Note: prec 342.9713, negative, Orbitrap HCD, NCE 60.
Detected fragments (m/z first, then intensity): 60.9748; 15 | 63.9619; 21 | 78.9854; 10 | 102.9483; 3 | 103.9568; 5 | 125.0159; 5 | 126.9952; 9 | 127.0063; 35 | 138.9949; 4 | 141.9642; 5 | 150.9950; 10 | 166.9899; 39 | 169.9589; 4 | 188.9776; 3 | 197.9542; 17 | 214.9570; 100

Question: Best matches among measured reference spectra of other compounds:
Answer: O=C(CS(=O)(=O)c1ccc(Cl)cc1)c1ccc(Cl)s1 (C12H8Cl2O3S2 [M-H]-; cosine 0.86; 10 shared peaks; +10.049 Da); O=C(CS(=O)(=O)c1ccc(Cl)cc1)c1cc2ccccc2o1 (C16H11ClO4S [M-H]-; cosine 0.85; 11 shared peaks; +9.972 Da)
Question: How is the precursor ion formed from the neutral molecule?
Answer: [M-H]-
Question: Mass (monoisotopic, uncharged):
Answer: 343.9789
Question: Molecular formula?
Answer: C13H10Cl2N2O3S
Question: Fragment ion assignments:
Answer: 214.9570 C8H4ClO3S-, 127.0063 C5H4ClN2-, 63.9619 O2S-
Question: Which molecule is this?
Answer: 2-[(4-chlorophenyl)sulfonyl]-N-(5-chloro-2-pyridinyl)acetamide
Question: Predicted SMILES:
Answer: O=C(CS(=O)(=O)c1ccc(Cl)cc1)Nc1ccc(Cl)cn1
